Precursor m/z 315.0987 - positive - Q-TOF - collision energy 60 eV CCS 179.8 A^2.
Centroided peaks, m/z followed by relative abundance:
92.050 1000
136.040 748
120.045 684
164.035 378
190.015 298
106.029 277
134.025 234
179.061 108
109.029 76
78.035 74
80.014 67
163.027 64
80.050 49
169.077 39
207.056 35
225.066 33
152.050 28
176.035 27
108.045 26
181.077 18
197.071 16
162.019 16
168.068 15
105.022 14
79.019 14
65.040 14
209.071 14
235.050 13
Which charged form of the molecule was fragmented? [M+H]+. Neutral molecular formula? C16H14N2O5. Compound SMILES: COC(=O)c1cc2c(cc1NC(=O)Cc1cccnc1)OCO2. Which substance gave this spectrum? methyl 6-[2-(pyridin-3-yl)acetamido]-1,3-dioxaindane-5-carboxylate.
